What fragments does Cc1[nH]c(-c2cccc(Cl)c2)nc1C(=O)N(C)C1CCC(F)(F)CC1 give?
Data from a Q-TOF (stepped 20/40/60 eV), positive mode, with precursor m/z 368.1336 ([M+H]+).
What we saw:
219.0325: 100
368.1345: 17
164.0267: 15
178.0059: 9
237.0430: 6
150.1093: 6
150.0109: 5
250.0748: 4
138.0112: 3
191.0375: 2
137.0157: 2
CCS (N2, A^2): 194.8
